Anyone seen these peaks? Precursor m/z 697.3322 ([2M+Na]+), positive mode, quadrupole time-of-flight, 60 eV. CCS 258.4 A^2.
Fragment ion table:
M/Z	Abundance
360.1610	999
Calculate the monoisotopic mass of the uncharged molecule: 337.1712
Anyone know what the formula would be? C18H27NO3S
Deduce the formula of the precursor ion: C36H54N2NaO6S2+
Give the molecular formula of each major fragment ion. 360.1610 C18H27NNaO3S+
